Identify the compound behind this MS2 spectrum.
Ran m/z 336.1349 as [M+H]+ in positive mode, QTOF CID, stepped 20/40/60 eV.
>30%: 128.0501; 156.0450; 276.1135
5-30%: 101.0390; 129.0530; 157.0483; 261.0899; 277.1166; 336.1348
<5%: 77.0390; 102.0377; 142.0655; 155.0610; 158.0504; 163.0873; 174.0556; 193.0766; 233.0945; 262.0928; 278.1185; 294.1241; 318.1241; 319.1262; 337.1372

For [M+H]+ the neutral molecule weighs 336.1349 - 1.0073 = 335.1276.
Candidates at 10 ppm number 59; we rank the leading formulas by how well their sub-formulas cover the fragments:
C19H17N3O3 +1.9 ppm, 90%
C13H18N7O2P +5.0 ppm, 86%
C9H15F2N9O3 +3.1 ppm, 71%
Looks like C19H17N3O3 is the answer: fragments fit, +1.9 ppm, RDBE 13.
Working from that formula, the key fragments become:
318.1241 C19H16N3O2+, loss of water (H2O)
276.1135 C17H14N3O+, loss of C2H4O2
163.0873 C9H11N2O+, loss of C10H7NO2
156.0450 C10H6NO+, loss of C9H12N2O2
128.0501 C9H6N+, loss of C10H12N2O3
Substructures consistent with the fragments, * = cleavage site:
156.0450 *C(=O)c1cccc2cccnc12
128.0501 *c1cccc2cccnc12
This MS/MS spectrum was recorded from COc1ccc(NC(C)=O)c(NC(=O)c2cccc3cccnc23)c1, which has the formula C19H17N3O3.
